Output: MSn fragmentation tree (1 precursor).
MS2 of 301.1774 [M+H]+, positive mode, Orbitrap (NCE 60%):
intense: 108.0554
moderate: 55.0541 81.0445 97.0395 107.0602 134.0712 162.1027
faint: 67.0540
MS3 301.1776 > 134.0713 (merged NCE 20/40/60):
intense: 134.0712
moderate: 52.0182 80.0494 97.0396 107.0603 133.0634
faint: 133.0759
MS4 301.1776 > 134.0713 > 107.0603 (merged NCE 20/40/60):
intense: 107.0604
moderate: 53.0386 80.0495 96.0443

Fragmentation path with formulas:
C15H21N6O+ -(C8H13N3O)-> C7H8N3+ -(CHN)-> C6H7N2+
Formula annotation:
C15H20N6O
Can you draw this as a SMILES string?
CCOc1cc(NC2CCN(c3cnccn3)CC2)ncn1
